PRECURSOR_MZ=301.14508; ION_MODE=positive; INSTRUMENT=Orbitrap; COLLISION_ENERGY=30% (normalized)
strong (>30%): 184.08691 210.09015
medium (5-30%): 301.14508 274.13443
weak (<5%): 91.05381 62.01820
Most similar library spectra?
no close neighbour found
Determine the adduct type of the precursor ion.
[M+H]+
What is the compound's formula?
C19H16N4
Parent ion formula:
C19H17N4+
Which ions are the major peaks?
210.09015 C12H10N4+
Candidate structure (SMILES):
c1ccc(CNc2c(-c3ccccc3)nc3ncccn23)cc1
